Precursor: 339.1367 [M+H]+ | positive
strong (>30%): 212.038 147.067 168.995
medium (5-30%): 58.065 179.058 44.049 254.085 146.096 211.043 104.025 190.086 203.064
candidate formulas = C11H20ClF5N4 (-0.7 ppm), C10H23N6O3PS (+1.3 ppm), C16H22N2O4S (-1.8 ppm), C16H19F5O2 (-3.2 ppm), C22H17F3 (+3.5 ppm); 34 CHNOPSFCl formulas within 5 ppm
formula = C16H22N2O4S
smiles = CC(C)S(=O)(=O)c1cccc(C(=O)N2CCNC(=O)C2(C)C)c1
instrument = Orbitrap ID-X
collision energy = NCE 60
